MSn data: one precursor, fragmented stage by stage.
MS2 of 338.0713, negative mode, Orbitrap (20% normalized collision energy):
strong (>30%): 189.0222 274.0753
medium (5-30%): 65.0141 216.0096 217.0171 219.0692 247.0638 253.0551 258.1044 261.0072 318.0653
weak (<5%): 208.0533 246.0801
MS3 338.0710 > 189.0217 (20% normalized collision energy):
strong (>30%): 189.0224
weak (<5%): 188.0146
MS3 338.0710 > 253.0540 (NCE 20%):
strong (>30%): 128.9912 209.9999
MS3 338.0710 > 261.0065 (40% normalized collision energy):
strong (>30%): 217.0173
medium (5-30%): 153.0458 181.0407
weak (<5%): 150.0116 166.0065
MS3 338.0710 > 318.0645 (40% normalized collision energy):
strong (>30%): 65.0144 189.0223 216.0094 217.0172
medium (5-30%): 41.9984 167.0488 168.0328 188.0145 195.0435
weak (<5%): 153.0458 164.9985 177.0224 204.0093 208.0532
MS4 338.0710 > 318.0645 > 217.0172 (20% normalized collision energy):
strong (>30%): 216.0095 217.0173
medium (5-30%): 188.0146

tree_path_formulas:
C15H14ClFN3O3- -(C3H8FN)-> C12H6ClN2O3-
C15H14ClFN3O3- -(FH)-> C15H13ClN3O3-
Adduct: [M-H]-
Formula: C15H15ClFN3O3
Smiles: c1c(C(=O)N(CCC)Cc2c(F)cccc2Cl)n[nH]c1C(=O)O
